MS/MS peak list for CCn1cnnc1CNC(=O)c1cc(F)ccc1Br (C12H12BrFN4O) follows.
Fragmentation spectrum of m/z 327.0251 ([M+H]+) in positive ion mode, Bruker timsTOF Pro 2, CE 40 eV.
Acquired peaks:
m/z | height | Ion
----- | ----- | -----
82.040 | 51 | C3H4N3+
98.072 | 23 | C4H8N3+
110.072 | 299 | C5H8N3+
172.940 | 219 | C6H3BrF+
200.935 | 1000 | C7H3BrFO+
203.931 | 22 | 
